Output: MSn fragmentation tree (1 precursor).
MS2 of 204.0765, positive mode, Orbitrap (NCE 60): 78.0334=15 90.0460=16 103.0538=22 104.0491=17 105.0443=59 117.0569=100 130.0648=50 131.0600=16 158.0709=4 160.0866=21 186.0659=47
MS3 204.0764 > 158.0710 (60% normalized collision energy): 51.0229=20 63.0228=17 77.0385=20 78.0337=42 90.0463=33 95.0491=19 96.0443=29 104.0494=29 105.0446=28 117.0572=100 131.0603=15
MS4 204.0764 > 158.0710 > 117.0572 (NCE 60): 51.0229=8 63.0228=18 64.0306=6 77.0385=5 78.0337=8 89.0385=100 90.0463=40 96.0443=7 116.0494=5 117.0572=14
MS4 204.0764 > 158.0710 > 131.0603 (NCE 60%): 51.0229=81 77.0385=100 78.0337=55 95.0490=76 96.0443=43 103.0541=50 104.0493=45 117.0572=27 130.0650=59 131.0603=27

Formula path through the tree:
C10H10N3O2+ -(CH2O2)-> C9H8N3+ -(CHN2)-> C8H7N+
C10H10N3O2+ -(CH2O2)-> C9H8N3+ -(CHN)-> C8H7N2+
1. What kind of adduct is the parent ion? [M+H]+
2. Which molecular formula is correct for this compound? C10H9N3O2
3. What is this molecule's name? 1-methyl-3-(pyridin-3-yl)-1H-pyrazole-4-carboxylic acid
4. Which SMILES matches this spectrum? Cn1cc(C(=O)O)c(-c2cccnc2)n1
